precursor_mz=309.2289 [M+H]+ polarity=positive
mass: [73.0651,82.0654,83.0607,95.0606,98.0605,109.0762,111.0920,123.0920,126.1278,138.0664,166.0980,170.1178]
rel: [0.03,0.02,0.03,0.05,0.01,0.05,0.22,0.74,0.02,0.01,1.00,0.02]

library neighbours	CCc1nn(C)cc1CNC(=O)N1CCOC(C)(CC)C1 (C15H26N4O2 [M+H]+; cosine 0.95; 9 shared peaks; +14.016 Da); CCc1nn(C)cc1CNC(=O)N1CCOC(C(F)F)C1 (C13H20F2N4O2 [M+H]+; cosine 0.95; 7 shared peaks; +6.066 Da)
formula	C16H28N4O2
groups	urea, morpholine, pyrazole
smiles	CCc1nn(C)cc1CNC(=O)N1CC(C)(C)OC(C)(C)C1
instrument	Bruker timsTOF Pro 2
collision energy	40 eV
ccs	184.3
